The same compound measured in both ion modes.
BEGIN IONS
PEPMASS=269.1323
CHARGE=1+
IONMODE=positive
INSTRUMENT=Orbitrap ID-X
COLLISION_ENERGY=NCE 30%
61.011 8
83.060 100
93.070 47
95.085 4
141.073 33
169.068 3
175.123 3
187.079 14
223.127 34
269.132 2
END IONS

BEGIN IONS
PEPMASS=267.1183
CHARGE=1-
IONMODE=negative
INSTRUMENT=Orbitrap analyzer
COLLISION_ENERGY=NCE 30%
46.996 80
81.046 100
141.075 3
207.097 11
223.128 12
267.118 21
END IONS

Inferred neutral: 268.1250 from 269.1323 as [M+H]+, 268.1256 from 267.1183 as [M-H]-
FORMULA	C13H20N2O2S
FRAGMENTS	from the [M-H]- precursor, 223.128 C12H19N2S-; 207.097 C11H15N2S-; 81.046 C4H5N2-; 46.996 CH3S-
SMILES	CSCC1CCC(C(=O)O)(n2cc(C)cn2)CC1
